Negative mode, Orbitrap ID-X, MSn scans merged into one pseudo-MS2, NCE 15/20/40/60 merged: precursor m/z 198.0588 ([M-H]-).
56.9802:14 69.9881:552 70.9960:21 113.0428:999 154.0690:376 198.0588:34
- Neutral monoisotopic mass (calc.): 199.0667
- Formula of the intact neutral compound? C9H13NO2S
- Which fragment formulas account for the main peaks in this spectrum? 154.0690 C8H12NS-
- Detected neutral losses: CO2 (carbon dioxide) to 154.0690
- Substance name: 2-methyl-4-(2-methylpropyl)-1,3-thiazole-5-carboxylic acid
- Which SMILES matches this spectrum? OC(=O)c1sc(C)nc1CC(C)C
